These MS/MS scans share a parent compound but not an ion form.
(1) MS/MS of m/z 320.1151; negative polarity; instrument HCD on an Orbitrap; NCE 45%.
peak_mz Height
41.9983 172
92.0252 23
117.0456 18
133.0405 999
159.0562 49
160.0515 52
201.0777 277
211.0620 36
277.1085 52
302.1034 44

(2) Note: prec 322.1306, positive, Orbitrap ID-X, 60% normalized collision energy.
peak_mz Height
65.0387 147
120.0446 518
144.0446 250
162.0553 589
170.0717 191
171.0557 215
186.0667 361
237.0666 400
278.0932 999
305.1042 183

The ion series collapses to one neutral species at 321.1224 from 320.1151 as [M-H]-, 321.1233 from 322.1306 as [M+H]+.
Which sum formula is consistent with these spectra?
C17H15N5O2
Annotate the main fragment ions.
from the [M-H]- precursor, 302.1034 C17H12N5O-; 277.1085 C16H13N4O-; 201.0777 C10H9N4O-; 133.0405 C7H5N2O-; 41.9983 CNO-
State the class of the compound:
Benzenoids > Benzene and substituted derivatives > Benzoic acids and derivatives
SMILES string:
NC(=O)c1ccccc1Nc1ccnc(Nc2cccc(O)c2)n1
